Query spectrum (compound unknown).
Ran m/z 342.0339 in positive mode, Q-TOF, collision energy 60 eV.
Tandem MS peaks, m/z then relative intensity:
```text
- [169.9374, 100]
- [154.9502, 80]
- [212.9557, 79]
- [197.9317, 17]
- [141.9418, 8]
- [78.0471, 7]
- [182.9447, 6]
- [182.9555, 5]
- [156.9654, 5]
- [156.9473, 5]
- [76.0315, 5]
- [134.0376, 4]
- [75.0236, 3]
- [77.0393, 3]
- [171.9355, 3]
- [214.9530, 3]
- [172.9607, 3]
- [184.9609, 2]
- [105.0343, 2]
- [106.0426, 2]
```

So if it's [M+H]+, the molecule itself is 342.0339 - 1.0073 = 341.0266 Da.
Elemental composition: C14H16BrNO4, +1.0 ppm, RDBE 7.
Breaking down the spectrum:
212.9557 C8H6BrO2+, loss of C6H11NO2
197.9317 C7H3BrO2+, loss of C7H14NO2
182.9447 C7H4BrO+, loss of C7H13NO3
169.9374 C6H3BrO+, loss of C8H14NO3
156.9654 C6H6Br+, loss of C8H11NO4
154.9502 C6H4Br+, loss of C8H13NO4
141.9418 C5H3Br+, loss of C9H14NO4
78.0471 C6H6+, loss of C8H11BrNO4
76.0315 C6H4+, loss of C8H13BrNO4
Interpreted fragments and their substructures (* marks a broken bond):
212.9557 *C(=O)c1ccc(Br)cc1OC
197.9317 *Oc1cc(Br)ccc1C(*)=O
182.9447 *c1ccc(Br)cc1OC
169.9374 *Oc1cc(Br)ccc1*
We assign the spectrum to 1-(4-bromo-2-methoxybenzoyl)piperidine-4-carboxylic acid, formula C14H16BrNO4, SMILES COc1cc(Br)ccc1C(=O)N1CCC(C(=O)O)CC1.
